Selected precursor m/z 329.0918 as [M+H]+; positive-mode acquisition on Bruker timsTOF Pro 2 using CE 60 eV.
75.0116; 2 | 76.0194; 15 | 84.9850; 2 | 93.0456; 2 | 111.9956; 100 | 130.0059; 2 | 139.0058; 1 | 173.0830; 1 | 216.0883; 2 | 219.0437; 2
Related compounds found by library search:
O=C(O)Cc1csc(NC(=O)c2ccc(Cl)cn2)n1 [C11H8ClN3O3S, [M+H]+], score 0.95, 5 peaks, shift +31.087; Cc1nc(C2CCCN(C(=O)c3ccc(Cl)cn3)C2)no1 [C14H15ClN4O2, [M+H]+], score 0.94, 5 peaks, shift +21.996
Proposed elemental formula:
C15H13ClN6O
Neutral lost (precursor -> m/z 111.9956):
C10H11N5O
Give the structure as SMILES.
c1(-n2nc(C)cc2NC(=O)c2ccc(Cl)cn2)ccc(C)nn1
